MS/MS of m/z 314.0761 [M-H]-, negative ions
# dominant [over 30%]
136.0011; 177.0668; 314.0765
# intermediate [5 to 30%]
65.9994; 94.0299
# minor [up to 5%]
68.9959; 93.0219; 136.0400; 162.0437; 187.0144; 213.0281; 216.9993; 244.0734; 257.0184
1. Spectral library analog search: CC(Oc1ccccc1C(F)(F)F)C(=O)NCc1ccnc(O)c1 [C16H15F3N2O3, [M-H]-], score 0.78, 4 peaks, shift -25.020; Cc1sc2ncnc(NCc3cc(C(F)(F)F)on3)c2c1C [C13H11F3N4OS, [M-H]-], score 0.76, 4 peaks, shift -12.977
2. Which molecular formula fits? C13H12F3N3O3
3. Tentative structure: CC(C)(NC(=O)c1cncc(O)c1)c1cc(C(F)(F)F)on1
4. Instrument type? Bruker timsTOF Pro 2
5. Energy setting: 20/40/60 eV combined
6. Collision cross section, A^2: 174.0
